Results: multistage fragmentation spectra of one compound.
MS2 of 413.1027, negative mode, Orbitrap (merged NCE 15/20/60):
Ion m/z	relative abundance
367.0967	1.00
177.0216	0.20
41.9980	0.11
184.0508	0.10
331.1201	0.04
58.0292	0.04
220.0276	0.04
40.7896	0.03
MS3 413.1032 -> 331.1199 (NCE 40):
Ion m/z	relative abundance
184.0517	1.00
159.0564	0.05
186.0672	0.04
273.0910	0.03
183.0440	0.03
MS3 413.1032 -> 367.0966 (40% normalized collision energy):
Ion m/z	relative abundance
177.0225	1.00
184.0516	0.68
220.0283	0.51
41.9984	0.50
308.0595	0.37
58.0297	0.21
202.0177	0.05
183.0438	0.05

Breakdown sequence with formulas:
C20H18ClN4O4- -(CH3ClO2)-> C19H15N4O2-
C20H18ClN4O4- -(CH2O2)-> C19H16ClN4O2-
Adduct: [M+HCOO]-
Formula: C19H17ClN4O2
Smiles: NC(=O)CC(NC(=O)c1cn[nH]c1-c1ccccc1Cl)c1ccccc1
